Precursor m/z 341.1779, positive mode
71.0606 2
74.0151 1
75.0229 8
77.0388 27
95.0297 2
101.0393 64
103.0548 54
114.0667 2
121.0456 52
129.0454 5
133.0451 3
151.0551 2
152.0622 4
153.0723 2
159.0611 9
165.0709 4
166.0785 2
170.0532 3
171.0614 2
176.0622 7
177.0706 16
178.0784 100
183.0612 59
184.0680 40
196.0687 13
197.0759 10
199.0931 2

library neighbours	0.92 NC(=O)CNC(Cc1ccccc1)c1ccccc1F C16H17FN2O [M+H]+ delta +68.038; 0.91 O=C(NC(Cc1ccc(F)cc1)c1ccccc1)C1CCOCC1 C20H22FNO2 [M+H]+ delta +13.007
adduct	[M+H]+
candidate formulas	C19H21FN4O (+2.0 ppm), C11H28N6O2S2 (-2.6 ppm), C17H26FN2O2P (-2.8 ppm); 44 CHNOPSFCl formulas within 10 ppm
formula	C19H21FN4O
fragments	197.0759 C14H10F+, 196.0687 C14H9F+, 178.0784 C9H9FN3+, 176.0622 C9H7FN3+, 121.0456 C8H6F+, 77.0388 C6H5+, 75.0229 C6H3+
smiles	CN(C)c1noc(CNC(Cc2ccccc2)c2ccccc2F)n1
instrument	Bruker timsTOF Pro 2
collision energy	60 eV
ccs	179.1
